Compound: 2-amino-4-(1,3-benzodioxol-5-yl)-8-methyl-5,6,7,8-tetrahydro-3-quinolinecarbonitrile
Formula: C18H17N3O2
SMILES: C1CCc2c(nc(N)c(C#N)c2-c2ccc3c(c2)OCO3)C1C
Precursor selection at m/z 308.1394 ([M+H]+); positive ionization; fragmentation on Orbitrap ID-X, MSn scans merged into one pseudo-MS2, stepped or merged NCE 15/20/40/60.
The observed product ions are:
mass/charge	I(rel)
190.0650	0.03
217.0761	0.02
222.1025	0.05
234.1025	0.08
235.1103	0.02
250.0973	0.03
262.0973	0.03
277.0847	0.03
278.0924	0.02
292.1081	0.42
293.1160	0.07
308.1391	1.00
